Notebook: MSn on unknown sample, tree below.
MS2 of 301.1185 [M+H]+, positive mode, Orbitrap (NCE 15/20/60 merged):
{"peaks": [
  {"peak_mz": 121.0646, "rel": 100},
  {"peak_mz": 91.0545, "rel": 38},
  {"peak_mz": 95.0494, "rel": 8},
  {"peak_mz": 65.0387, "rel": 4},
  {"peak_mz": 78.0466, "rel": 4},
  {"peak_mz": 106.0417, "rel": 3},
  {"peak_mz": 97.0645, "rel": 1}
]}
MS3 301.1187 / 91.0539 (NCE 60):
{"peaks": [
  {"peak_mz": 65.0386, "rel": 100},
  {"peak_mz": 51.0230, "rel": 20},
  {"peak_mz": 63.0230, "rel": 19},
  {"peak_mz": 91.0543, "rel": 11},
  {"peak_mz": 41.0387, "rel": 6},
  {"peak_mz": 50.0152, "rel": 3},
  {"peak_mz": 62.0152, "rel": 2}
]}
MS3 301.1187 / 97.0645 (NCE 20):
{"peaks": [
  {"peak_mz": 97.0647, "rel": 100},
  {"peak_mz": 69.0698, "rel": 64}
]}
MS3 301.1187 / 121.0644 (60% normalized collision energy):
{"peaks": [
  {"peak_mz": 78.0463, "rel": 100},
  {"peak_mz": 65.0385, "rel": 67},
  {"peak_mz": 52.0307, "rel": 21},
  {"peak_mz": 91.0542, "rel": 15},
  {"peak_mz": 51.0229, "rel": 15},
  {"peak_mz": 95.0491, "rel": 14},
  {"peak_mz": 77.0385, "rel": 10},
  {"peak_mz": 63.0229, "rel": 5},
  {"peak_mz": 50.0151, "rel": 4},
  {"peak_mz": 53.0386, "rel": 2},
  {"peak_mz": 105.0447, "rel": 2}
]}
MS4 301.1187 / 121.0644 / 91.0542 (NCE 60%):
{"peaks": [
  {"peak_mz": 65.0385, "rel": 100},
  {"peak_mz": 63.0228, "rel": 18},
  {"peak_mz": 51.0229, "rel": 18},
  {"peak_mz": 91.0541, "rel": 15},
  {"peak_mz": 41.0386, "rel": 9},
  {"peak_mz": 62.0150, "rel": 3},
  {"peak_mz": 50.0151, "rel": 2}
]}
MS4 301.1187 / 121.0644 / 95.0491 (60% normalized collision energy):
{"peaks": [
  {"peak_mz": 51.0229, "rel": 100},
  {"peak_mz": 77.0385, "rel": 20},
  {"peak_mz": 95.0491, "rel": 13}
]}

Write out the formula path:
C16H17N2O4+, minus C9H10N2O4 gives C7H7+
C16H17N2O4+, minus C8H8N2O3 gives C8H9O+, minus CH2O gives C7H7+
C16H17N2O4+, minus C8H8N2O3 gives C8H9O+, minus C2H2 gives C6H7O+
1. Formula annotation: C16H16N2O4
2. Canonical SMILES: COc1cccc(CN(C)C(=O)c2ccc(C(=O)O)cn2)c1
